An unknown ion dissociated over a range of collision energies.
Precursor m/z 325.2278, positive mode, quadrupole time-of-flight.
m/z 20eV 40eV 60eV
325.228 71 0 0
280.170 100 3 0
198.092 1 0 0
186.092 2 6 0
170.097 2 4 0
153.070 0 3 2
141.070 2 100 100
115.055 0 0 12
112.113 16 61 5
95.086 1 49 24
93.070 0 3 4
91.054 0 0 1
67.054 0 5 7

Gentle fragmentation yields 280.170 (C19H22NO+) as the main ion, while stronger fragmentation makes 141.070 (C11H9+) the main ion.
1. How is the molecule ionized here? [M+H]+
2. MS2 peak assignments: 280.170 C19H22NO+, 141.070 C11H9+, 112.113 C7H14N+, 95.086 C7H11+
3. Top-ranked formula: C21H28N2O
4. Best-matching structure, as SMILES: CN(C)C1(CNC(=O)Cc2cccc3ccccc23)CCCCC1
